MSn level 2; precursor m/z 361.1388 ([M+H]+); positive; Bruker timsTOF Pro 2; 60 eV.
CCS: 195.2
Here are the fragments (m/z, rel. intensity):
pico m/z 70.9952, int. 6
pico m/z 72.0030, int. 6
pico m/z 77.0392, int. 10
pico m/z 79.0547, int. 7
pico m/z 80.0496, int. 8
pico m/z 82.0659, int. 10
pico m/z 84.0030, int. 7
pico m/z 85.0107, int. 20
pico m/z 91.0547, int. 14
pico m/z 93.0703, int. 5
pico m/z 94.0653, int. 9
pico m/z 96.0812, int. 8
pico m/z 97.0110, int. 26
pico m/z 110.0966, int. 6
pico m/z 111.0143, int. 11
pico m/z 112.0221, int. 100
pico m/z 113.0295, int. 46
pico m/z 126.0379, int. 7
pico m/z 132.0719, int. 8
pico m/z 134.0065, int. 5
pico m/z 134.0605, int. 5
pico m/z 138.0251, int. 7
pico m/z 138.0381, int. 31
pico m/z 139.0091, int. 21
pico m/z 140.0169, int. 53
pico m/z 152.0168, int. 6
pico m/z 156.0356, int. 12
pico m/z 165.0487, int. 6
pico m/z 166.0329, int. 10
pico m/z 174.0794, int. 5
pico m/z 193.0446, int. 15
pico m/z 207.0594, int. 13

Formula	C19H21FN2O2S
Smiles	Cc1nc(COc2ccc(F)cc2)sc1C(=O)NCC1(C2CC2)CC1
Name	N-({[1,1'-bi(cyclopropane)]-1-yl}methyl)-2-[(4-fluorophenoxy)methyl]-4-methyl-1,3-thiazole-5-carboxamide
